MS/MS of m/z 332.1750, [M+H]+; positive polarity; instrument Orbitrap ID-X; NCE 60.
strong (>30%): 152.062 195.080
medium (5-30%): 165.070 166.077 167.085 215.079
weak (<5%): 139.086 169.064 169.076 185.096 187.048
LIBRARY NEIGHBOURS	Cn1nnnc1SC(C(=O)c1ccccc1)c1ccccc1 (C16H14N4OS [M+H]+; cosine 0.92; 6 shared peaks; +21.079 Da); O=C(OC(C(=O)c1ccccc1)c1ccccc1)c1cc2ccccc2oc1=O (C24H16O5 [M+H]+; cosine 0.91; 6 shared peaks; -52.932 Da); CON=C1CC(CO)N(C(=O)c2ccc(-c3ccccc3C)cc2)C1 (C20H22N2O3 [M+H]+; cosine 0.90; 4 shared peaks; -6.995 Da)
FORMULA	C21H21N3O
FRAGMENTS	195.080 C14H11O+, 167.085 C13H11+, 166.077 C13H10+, 165.070 C13H9+
SMILES	Cn1nc2c(c1NC(=O)c1ccc(Cc3ccccc3)cc1)CCC2
